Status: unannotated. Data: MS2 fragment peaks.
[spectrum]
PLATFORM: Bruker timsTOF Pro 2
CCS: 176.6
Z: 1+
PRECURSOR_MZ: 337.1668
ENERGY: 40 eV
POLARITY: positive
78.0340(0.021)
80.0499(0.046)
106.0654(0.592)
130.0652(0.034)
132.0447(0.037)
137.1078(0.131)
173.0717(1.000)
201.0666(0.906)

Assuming [M+H]+, what neutral mass results? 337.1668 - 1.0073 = 336.1595 Da.
formula_candidates=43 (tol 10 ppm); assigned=C19H20N4O2; error=+2.7 ppm; rdbe=12
Fragment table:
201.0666 C11H9N2O2+, loss of C8H12N2
173.0717 C10H9N2O+, loss of C9H12N2O
137.1078 C8H13N2+, loss of C11H8N2O2
106.0654 C7H8N+, loss of C12H13N3O2
80.0499 C5H6N+, loss of C14H15N3O2
Candidate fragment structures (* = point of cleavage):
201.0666 *C(=O)CCc1nc2ccccc2c(=O)[nH]1
173.0717 *CCc1nc2ccccc2c(=O)[nH]1
137.1078 *N(C)C(C)c1ccccn1
106.0654 *C(C)c1ccccn1
Solution: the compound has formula C19H20N4O2 and SMILES CC(c1ccccn1)N(C)C(=O)CCc1nc2ccccc2c(=O)[nH]1.
